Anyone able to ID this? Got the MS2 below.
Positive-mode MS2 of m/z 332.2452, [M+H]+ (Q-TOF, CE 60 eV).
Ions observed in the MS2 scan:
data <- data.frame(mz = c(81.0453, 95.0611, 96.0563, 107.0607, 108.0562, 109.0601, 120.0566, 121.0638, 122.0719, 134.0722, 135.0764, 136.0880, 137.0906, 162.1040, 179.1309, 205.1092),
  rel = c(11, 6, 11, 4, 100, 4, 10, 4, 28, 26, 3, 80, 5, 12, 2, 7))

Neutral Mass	331.2372
Precursor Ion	C18H30N5O+
Fragments	162.1040 C9H12N3+; 136.0880 C7H10N3+; 134.0722 C7H8N3+; 122.0719 C6H8N3+; 108.0562 C5H6N3+
Formula	C18H29N5O
Rdbe	7
Groups	urea
Smiles	CCC1CCC(NC(=O)N2CCCN(c3cccnn3)CC2)CC1
